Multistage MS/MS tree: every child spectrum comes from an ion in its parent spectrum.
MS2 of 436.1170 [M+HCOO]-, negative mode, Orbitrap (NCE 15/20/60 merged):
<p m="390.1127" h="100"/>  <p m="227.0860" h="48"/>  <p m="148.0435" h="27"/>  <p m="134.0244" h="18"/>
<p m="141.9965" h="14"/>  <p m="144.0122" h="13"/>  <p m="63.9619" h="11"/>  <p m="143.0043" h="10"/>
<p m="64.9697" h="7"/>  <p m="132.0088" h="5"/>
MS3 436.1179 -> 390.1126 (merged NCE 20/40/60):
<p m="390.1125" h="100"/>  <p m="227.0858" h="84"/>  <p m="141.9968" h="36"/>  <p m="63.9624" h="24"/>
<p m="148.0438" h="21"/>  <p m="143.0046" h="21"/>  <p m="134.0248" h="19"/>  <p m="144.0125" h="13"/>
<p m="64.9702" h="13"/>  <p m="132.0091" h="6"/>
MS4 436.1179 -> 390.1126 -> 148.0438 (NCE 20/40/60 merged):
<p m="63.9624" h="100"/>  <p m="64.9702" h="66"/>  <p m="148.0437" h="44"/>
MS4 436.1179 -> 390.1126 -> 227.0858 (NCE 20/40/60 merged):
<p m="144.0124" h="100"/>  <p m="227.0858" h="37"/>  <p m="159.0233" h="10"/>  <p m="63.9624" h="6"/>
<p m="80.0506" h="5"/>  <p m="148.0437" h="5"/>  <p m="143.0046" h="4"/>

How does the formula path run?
C19H22N3O7S- -(CH2O2)-> C18H20N3O5S- -(C13H10N2O3)-> C5H10NO2S-
C19H22N3O7S- -(CH2O2)-> C18H20N3O5S- -(C8H5NO3)-> C10H15N2O2S-
formula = C18H21N3O5S
smiles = Cn1cc(S(=O)(=O)N2CCCCC2)cc1C(=O)Nc1ccc2c(c1)OCO2
